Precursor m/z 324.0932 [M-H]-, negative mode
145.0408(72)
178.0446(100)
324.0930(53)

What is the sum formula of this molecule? C16H15N5OS
Precursor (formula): C16H14N5OS-
2D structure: CCc1nc(NCc2ccc3[nH]c(=O)[nH]c3c2)c2ccsc2n1
So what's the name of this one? 5-[({2-ethylthieno[2,3-d]pyrimidin-4-yl}amino)methyl]-2,3-dihydro-1H-1,3-benzodiazol-2-one
Instrument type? Bruker timsTOF Pro 2
Which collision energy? 20 eV
Collision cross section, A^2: 189.4
